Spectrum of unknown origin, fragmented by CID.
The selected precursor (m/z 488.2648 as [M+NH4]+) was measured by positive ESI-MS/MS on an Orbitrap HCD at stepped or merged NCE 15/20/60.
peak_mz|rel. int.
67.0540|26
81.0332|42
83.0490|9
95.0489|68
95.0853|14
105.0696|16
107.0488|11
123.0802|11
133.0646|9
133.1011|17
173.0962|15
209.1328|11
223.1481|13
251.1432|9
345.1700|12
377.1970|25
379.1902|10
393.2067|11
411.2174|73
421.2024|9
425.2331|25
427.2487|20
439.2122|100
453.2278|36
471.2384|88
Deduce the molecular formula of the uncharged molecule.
C27H34O7
Functional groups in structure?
ester, lactone, ketone, methoxy, furan
Annotated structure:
C=C1C2CCC3(C)C(c4ccoc4)OC(=O)CC13OC1CC(=O)C(C)(C)C(CC(=O)OC)C12C
So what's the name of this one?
Methyl angolensate
